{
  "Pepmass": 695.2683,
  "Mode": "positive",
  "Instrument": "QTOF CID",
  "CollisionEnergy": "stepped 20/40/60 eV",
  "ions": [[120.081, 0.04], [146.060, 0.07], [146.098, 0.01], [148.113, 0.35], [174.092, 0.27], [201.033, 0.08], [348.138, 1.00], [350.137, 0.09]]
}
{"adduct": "[2M+H]+", "formula": "C17H21N3O3S", "smiles": "Cc1ccc2c(c1)N(C(=O)c1[nH]c(C)c(S(N)(=O)=O)c1C)CCC2"}
